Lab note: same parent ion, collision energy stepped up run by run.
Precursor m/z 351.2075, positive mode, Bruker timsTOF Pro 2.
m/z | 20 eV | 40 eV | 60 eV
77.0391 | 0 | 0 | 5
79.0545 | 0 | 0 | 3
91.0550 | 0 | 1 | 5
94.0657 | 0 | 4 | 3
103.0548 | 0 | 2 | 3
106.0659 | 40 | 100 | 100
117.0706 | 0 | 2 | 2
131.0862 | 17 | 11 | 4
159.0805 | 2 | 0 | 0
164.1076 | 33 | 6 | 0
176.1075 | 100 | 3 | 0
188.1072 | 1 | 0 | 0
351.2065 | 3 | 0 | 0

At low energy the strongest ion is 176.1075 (C11H14NO+), but at high energy 106.0659 (C7H8N+) outgrows it.
State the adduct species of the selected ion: [M+H]+. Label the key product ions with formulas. 176.1075 C11H14NO+; 164.1076 C10H14NO+; 131.0862 C10H11+; 106.0659 C7H8N+. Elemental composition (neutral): C22H26N2O2. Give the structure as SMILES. CC(C)C(=O)Nc1ccc(CNC(=O)C2(c3ccccc3)CCC2)cc1.
